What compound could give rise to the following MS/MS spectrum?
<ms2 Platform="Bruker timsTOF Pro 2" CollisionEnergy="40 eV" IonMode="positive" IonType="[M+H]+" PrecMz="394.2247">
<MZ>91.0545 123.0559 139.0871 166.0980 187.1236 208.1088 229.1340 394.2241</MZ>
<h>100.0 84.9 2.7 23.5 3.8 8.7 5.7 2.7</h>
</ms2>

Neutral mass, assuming [M+H]+: 394.2247 - 1.0073 = 393.2174 Da.
Elemental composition C22H27N5O2 (+2.4 ppm, RDBE 12), picked from 45 formulas within 10 ppm.
Explained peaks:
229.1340 C14H17N2O+, loss of C8H11N3O
208.1088 C10H14N3O2+, loss of C12H14N2
166.0980 C8H12N3O+, loss of C14H16N2O
123.0559 C6H7N2O+, loss of C16H21N3O
91.0545 C7H7+, loss of C15H21N5O2; benzyl/tropylium
Result: 3-(1-benzyl-3,5-dimethyl-1H-pyrazol-4-yl)-4-(1,3-dimethyl-1H-pyrazole-4-carbonyl)morpholine | C22H27N5O2 | Cc1nn(C)cc1C(=O)N1CCOCC1c1c(C)nn(Cc2ccccc2)c1C
